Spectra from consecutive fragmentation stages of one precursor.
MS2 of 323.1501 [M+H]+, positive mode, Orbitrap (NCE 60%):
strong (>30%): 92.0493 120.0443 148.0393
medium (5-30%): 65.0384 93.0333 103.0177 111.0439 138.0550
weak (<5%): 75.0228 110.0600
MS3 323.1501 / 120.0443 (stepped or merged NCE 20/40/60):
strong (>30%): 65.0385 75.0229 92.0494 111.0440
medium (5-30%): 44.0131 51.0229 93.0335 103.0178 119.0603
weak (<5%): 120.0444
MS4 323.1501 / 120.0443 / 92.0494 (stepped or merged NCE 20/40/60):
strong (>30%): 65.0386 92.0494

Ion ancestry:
C18H19N4O2+, minus C11H13N3O gives C7H6NO+, minus CO gives C6H6N+
{"formula": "C18H18N4O2", "smiles": "CCCn1c(NC(=O)c2cccc(C(N)=O)c2)nc2ccccc21", "name": "Takinib"}
